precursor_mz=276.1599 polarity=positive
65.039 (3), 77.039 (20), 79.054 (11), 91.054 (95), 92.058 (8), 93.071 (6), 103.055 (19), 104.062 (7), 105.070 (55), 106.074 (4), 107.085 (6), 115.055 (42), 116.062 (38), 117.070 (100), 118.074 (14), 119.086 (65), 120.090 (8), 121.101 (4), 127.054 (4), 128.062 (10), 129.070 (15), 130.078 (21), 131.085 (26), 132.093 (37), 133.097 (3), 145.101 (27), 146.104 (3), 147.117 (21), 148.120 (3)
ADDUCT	[M+H]+
FORMULA	C16H21NO3
FRAGMENTS	145.101 C11H13+; 132.093 C10H12+; 119.086 C9H11+; 117.070 C9H9+; 116.062 C9H8+; 115.055 C9H7+; 105.070 C8H9+; 91.054 C7H7+
DIAGNOSTIC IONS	91.054 = benzyl/tropylium, 77.039 = phenyl
GROUPS	carboxylic acid, amide, benzene ring
SMILES	Cc1cc(C)c(CCNC(=O)C2(C(=O)O)CC2)c(C)c1
INSTRUMENT	Bruker timsTOF Pro 2
COLLISION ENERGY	60 eV
CCS	161.5
